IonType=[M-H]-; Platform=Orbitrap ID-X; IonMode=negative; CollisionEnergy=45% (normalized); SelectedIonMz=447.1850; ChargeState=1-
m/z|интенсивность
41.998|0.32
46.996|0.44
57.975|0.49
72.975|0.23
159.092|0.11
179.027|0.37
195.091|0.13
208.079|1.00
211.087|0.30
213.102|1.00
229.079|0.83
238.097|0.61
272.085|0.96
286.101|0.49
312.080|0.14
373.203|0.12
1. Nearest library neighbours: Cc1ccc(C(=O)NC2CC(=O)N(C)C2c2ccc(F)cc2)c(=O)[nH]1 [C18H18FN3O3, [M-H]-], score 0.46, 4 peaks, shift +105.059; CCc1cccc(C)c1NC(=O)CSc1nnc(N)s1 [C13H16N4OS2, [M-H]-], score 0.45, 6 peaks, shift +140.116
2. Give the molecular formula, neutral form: C25H28N4O2S
3. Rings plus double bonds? 14
4. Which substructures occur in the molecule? amide; thioether; benzene ring; pyridine; pyrimidine
5. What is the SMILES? C1CCc2c(SCC(=O)Nc3c(C)cc(C)cc3C)nc(=O)n(Cc3ccncc3)c2C1
